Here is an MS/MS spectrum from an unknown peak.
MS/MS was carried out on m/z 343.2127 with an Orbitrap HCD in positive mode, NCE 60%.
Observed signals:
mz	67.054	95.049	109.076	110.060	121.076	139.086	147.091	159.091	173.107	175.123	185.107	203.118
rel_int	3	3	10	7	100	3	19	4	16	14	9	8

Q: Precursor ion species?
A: [M+H]+
Q: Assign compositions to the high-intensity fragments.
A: 173.107 C11H13N2+, 147.091 C9H11N2+, 121.076 C7H9N2+
Q: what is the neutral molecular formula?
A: C19H26N4O2
Q: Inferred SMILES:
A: Cc1ccc(N2CCC(C(=O)N3CCN(C4CC4)C(=O)C3)CC2)nc1
